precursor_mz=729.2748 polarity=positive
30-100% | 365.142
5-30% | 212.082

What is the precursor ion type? [2M+H]+. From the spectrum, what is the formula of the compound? C20H17FN4O2. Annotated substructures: amide, aniline nitrogen, benzene ring, aryl fluoride. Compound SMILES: Cc1ccc(Nc2cccc(C(=O)N3CCOc4ccc(F)cc43)c2)nn1. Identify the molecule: N-[3-(6-fluoro-3,4-dihydro-2H-1,4-benzoxazine-4-carbonyl)phenyl]-6-methylpyridazin-3-amine. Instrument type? Bruker timsTOF Pro 2. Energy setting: 40 eV. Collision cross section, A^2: 252.6.
